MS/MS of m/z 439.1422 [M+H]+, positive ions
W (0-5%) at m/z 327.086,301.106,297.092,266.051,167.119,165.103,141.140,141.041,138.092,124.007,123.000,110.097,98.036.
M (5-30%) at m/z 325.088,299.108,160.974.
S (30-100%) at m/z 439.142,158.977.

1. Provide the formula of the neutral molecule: C19H24Cl2N6O2
2. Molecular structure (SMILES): O=C(NCc1n[nH]c(=O)[nH]1)N1CCCC2(CCN(Cc3ccc(Cl)c(Cl)c3)C2)C1
3. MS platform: Bruker timsTOF Pro 2
4. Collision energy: stepped 20/40/60 eV
5. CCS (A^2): 196.3
